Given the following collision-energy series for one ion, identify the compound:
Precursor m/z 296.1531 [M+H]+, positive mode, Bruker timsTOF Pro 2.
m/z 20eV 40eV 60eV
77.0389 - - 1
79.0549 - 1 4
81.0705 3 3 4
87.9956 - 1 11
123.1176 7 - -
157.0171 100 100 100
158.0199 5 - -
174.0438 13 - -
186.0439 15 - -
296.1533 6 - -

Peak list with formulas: 186.0439 C7H9ClN3O+; 174.0438 C6H9ClN3O+; 157.0171 C6H6ClN2O+. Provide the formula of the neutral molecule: C15H22ClN3O. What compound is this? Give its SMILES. Cc1c(Cl)c(C(=O)N2CC3(CCC3)C2C(C)C)nn1C.
